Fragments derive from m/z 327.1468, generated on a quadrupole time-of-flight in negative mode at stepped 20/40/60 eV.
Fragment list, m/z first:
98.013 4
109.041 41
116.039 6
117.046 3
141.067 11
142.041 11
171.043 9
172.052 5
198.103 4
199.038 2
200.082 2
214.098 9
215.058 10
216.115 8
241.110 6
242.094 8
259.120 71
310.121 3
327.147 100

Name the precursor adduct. [M-H]-. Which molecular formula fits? C17H20N4O3. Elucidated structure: c1(C(=O)NC(C(N)=O)C(C)C)cccc(-c2noc(C3CC3)n2)c1. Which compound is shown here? 2-{[3-(5-cyclopropyl-1,2,4-oxadiazol-3-yl)phenyl]formamido}-3-methylbutanamide.
